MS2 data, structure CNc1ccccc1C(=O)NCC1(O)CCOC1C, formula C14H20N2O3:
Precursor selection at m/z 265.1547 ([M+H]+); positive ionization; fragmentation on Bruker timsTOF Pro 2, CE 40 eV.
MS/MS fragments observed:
m/z          Abundance    annotation
======================================
134.060      100          C8H8NO+
132.045      4            C8H6NO+
116.050      37           C8H6N+
106.066      36           C7H8N+
91.055       23           C7H7+
79.055       11           C6H7+
77.039       13           C6H5+
